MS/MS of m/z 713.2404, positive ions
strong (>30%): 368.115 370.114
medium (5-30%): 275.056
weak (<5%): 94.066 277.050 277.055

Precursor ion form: [2M+Na]+. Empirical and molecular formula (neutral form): C18H20ClN3O2. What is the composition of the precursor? C36H40Cl2N6NaO4+. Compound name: 2-chloro-N-methyl-N-[(1-methyl-1H-pyrrol-2-yl)methyl]-5-(2-oxopyrrolidin-1-yl)benzamide. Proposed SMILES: CN(Cc1cccn1C)C(=O)c1cc(N2CCCC2=O)ccc1Cl. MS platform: Bruker timsTOF Pro 2. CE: stepped 20/40/60 eV. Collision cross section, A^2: 257.5.
